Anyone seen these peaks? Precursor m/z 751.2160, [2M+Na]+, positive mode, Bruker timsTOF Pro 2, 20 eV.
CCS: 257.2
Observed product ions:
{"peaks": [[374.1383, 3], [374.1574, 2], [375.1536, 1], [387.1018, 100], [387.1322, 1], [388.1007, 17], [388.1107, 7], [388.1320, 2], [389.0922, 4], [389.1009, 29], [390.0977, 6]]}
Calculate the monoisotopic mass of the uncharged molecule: 364.1125. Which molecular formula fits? C17H21ClN4OS. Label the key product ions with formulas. 387.1018 C17H21ClN4NaOS+.
